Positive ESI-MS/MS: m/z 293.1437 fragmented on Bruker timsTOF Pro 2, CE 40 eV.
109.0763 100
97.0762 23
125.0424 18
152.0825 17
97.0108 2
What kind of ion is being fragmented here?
[M+H]+
Formulas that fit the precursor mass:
C8H19F3N4O4 (+2.0 ppm), C14H20N4OS (+2.2 ppm), C11H18F2N4O3 (+5.9 ppm); 24 CHNOPSFCl formulas within 10 ppm
From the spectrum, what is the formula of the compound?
C14H20N4OS
Note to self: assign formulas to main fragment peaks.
152.0825 C7H10N3O+; 125.0424 C7H9S+; 109.0763 C6H9N2+; 97.0762 C5H9N2+
Output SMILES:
Cc1cc(CNC(=O)NCc2cnn(C)c2C)c(C)s1
